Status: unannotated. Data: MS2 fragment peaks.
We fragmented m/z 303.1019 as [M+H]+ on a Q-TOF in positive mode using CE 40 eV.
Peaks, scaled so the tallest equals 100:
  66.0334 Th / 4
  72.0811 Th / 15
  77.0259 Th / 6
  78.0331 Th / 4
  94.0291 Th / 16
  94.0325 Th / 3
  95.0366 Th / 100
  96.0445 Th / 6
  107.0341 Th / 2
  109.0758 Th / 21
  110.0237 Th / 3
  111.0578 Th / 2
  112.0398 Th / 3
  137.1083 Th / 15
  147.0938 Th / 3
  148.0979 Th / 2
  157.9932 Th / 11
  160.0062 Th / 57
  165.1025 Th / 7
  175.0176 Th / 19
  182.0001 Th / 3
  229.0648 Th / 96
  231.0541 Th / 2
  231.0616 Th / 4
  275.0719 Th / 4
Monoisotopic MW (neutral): 302.0936. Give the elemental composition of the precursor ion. C12H19N2O5S+. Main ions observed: 229.0648 C9H13N2O3S+, 175.0176 C5H7N2O3S+, 160.0062 C5H6NO3S+, 95.0366 C5H5NO+, 94.0291 C5H4NO+. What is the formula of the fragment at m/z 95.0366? C5H5NO+. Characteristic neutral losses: C3H6O2 (C3H6O2 (methyl acetate or propionic acid)) to 229.0648. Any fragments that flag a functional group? 72.0811 = valine immonium. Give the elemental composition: C12H18N2O5S. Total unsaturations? 5. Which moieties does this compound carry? carboxylic acid, sulfonamide, pyridine. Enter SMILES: CCOc1ccc(S(=O)(=O)NC(C(=O)O)C(C)C)cn1. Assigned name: (2S)-2-(6-ethoxypyridine-3-sulfonamido)-3-methylbutanoic acid.
